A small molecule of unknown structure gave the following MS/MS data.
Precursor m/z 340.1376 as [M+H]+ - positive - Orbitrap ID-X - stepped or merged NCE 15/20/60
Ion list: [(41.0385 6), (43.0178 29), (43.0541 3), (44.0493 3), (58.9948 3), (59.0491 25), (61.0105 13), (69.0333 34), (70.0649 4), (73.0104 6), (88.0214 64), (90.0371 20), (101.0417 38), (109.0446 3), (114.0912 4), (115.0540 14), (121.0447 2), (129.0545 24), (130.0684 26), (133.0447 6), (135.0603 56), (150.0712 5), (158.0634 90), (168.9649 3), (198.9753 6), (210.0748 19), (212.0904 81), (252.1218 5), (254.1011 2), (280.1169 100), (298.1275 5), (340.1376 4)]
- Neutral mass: 339.1304
- Which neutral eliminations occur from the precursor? C2H4O2 (acetic acid) to 280.1169
- Which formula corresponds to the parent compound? C17H22FNO3S
- What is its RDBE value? 7
- SMILES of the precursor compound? CC(=O)OC(C)(C)C(=O)N1CCSC(c2ccccc2F)CC1
